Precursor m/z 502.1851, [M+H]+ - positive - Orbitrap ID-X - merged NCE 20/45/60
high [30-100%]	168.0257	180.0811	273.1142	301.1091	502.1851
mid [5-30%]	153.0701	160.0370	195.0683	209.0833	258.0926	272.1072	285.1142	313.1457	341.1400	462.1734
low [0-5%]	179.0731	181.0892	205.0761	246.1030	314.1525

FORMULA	C28H22F3N5O
SMILES	C1(n2cc(-c3n[nH]c4cc(-c5cc(C(=O)Nc6cccc(C(F)(F)F)c6)ccc5C)ccc34)cn2)CC1
NAME	FGFR1/DDR2 inhibitor 1
